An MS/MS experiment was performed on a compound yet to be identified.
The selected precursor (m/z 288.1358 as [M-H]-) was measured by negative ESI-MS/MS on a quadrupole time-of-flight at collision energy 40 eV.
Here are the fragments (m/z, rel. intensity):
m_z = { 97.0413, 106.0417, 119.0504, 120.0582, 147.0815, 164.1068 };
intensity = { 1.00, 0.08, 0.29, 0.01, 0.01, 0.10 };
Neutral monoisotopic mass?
289.1426
Any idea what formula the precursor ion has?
C15H18N3O3-
Annotate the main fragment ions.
164.1068 C10H14NO-, 119.0504 C8H7O-, 97.0413 C4H5N2O-
Identify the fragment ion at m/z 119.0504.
C8H7O-
Identify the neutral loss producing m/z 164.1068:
C5H4N2O2
Formula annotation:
C15H19N3O3
In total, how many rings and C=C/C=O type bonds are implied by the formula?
8
Substructure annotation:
phenol; urea; benzene ring
Structure, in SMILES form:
Cc1cc(NC(=O)NC(C)CCc2ccc(O)cc2)on1
